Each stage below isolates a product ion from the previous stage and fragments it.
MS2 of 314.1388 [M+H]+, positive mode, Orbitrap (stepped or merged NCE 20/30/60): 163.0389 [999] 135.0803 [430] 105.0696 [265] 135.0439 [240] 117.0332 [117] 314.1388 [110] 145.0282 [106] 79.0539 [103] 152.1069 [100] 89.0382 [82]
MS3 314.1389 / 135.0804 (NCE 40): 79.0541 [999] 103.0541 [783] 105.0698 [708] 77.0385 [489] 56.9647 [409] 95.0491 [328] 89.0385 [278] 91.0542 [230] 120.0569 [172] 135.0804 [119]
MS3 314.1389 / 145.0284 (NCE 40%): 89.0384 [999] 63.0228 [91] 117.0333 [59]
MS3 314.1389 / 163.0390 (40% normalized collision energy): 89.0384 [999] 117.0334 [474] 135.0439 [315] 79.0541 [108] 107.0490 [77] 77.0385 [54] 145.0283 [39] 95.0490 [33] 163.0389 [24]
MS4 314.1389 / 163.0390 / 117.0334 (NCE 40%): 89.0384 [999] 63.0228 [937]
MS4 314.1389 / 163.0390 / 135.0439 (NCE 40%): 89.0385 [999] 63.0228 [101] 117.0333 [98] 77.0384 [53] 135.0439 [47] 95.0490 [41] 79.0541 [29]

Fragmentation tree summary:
C18H20NO4+, minus C9H9NO3 gives C9H11O+
C18H20NO4+, minus C9H15NO2 gives C9H5O2+
C18H20NO4+, minus C9H13NO gives C9H7O3+, minus CH2O2 gives C8H5O+
C18H20NO4+, minus C9H13NO gives C9H7O3+, minus CO gives C8H7O2+
1. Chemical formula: C18H19NO4
2. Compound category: Benzenoids > Phenols
3. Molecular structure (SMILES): COc1ccc(CCNC(=O)C=Cc2ccc(O)c(O)c2)cc1
4. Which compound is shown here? N-Caffeoyl O-methyltyramine
